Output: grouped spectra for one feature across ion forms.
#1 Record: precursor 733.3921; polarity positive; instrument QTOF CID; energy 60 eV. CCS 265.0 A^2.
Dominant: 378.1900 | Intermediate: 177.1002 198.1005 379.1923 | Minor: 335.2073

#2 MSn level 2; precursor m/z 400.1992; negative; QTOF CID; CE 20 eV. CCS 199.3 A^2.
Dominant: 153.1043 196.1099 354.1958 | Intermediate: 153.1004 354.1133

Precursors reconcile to 355.2014 from 733.3921 as [2M+Na]+, 355.2010 from 400.1992 as [M+HCOO]-.
Formula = C19H25N5O2
Fragments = from the [2M+Na]+ precursor, 378.1900 C19H25N5NaO2+; 198.1005 C10H13N3Na+; 177.1002 C8H14N2NaO+
Smiles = Cn1nc(CCNC(=O)N2CC(NC(=O)C3CCC3)C2)c2ccccc21
